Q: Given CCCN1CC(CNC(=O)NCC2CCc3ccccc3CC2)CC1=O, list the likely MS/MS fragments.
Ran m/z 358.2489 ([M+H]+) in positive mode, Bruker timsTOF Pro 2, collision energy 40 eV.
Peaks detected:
72.0820: 69 "C4H10N+" | 98.0607: 473 "C5H8NO+" | 117.0707: 315 "C9H9+" | 131.0865: 35 "C10H11+" | 140.1082: 778 "C8H14NO+" | 157.1340: 1000 "C8H17N2O+" | 159.1176: 153 "C12H15+" | 183.1128: 87 "C9H15N2O2+"
